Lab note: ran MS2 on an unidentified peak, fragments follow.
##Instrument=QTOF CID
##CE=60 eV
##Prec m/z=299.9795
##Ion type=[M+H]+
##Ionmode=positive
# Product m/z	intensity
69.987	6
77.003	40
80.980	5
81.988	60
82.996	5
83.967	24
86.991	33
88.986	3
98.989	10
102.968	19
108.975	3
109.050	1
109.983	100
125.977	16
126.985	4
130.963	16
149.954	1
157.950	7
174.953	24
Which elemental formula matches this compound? C8H7F2NO5S2
Notes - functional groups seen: carboxylic acid; amide; sulfone; thiophene
Structure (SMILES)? N(CC(=O)O)C(=O)c1sccc1S(=O)(=O)C(F)F
